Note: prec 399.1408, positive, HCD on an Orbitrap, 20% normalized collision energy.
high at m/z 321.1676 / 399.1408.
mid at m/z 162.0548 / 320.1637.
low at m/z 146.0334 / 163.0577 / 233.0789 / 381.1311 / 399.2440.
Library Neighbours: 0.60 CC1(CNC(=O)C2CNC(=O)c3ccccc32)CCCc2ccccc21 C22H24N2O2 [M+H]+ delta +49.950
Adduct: [M+Na]+
Formula: C20H24O7
Fragments: 233.0789 C11H14NaO4+, 146.0334 C7H7NaO2+
Groups: ester, alcohol, methoxy, benzene ring
Smiles: CCOC(=O)C(Oc1ccccc1OC)C(O)c1ccc(OC)c(OC)c1
